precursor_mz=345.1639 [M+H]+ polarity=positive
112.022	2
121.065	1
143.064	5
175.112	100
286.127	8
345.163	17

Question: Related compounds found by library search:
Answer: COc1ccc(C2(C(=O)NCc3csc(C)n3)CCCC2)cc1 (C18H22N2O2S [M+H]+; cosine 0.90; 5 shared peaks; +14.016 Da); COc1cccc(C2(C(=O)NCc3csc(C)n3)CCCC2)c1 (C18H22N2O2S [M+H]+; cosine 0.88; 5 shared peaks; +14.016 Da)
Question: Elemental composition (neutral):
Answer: C19H24N2O2S
Question: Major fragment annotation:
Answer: 175.112 C12H15O+; 143.064 C6H11N2S+
Question: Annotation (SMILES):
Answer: COc1ccc(C2(C(=O)N(C)Cc3csc(C)n3)CCCC2)cc1
Question: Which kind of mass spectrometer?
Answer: Bruker timsTOF Pro 2
Question: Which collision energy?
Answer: 20 eV
Question: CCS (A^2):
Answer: 183.3
